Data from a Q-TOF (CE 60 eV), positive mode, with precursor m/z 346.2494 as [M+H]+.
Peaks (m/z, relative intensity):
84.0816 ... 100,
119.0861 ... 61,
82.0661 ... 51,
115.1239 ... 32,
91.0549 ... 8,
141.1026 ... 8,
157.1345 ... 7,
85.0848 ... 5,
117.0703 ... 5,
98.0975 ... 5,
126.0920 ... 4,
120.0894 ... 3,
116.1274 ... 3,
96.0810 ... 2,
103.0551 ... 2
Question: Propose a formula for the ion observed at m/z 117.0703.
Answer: C9H9+
Question: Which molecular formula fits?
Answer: C20H31N3O2
Question: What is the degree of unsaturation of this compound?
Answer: 7
Question: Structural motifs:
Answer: amide, urea, benzene ring, pyrrolidine
Question: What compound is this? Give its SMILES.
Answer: CC(=O)N1CCC(CN(C)C(=O)NC(C)Cc2cc(C)cc(C)c2)C1
Question: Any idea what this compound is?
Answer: 3-[(1-acetylpyrrolidin-3-yl)methyl]-1-[1-(3,5-dimethylphenyl)propan-2-yl]-3-methylurea
